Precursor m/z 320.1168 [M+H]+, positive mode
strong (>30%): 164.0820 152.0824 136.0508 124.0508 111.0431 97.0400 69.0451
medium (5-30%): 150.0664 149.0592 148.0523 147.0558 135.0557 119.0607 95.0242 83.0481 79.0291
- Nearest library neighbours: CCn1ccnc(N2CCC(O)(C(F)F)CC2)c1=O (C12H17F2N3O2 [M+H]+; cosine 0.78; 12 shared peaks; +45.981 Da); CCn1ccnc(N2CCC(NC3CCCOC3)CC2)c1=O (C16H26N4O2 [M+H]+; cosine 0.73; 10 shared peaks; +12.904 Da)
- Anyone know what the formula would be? C16H18ClN3O2
- Fragment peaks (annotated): 152.0824 C7H10N3O+; 124.0508 C5H6N3O+; 97.0400 C4H5N2O+
- Structure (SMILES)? CCn1ccnc(N2CCC(Oc3ccccc3Cl)C2)c1=O
- Compound: 3-[3-(2-chlorophenoxy)pyrrolidin-1-yl]-1-ethyl-1,2-dihydropyrazin-2-one
- Which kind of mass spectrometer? Bruker timsTOF Pro 2
- Collision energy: 60 eV
- Collision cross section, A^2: 169.2
